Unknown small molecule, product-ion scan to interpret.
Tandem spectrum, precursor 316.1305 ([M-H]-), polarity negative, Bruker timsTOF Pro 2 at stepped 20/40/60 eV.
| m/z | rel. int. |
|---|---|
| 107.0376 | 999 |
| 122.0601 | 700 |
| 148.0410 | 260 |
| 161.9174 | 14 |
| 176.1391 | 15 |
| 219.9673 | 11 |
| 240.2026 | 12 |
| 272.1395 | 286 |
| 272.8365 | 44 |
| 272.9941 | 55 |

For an [M-H]- ion, the uncharged species has mass 316.1305 + 1.0073 = 317.1378 Da.
formula_candidates=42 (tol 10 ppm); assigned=C16H19N3O4; error=+0.7 ppm; rdbe=9
MS2 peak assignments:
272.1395 C15H18N3O2-, loss of carbon dioxide (CO2)
148.0410 C8H6NO2-, loss of C8H12N2O2
122.0601 C7H8NO-, loss of C9H10N2O3
107.0376 C6H5NO-, loss of C10H13N2O3
Substructure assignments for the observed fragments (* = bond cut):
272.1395 *c1ccc(NC(=O)Cc2ccn(C(C)C)n2)cc1OC
122.0601 *Nc1ccc(*)c(OC)c1
The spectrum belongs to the C16H19N3O4 compound COc1cc(NC(=O)Cc2ccn(C(C)C)n2)ccc1C(=O)O.
